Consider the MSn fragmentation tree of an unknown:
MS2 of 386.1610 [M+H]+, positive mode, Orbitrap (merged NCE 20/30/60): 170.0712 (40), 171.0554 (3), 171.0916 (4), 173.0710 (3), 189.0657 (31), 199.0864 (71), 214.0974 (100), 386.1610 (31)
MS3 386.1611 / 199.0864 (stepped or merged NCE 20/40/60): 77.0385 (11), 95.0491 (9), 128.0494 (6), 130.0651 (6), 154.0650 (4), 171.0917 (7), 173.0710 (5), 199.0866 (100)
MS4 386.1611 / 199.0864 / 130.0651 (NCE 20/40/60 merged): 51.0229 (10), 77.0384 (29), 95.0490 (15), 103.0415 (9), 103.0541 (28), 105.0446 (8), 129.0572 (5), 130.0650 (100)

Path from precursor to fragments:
C22H20N5O2+, minus C10H9N3O gives C12H11N2O+
FORMULA: C22H19N5O2
SMILES: c1cccc(-c2cc(C(=O)NCCn3nc(-c4ccccc4)ccc3=O)[nH]n2)c1
